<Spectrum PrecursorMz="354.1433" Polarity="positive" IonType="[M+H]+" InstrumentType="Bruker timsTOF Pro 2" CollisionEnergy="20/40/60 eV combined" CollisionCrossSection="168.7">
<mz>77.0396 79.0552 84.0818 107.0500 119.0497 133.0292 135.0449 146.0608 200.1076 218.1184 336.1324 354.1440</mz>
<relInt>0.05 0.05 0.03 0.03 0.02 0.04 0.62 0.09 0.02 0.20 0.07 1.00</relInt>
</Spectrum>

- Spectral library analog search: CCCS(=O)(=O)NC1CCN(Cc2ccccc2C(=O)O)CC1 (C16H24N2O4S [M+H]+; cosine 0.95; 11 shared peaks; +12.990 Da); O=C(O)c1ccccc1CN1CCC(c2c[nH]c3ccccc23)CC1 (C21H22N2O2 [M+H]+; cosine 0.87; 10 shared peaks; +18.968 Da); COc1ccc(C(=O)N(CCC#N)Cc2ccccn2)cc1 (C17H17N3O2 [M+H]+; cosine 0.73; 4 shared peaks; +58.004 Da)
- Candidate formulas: C9H20ClF4N7O (+1.8 ppm), C17H18F3N3O2 (+2.6 ppm), C13H25FN3O3PS (+6.2 ppm); 66 CHNOPSFCl formulas within 10 ppm
- Elemental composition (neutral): C17H18F3N3O2
- Give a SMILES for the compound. C1CC(n2ccc(C(F)(F)F)n2)CCN1Cc1ccccc1C(=O)O
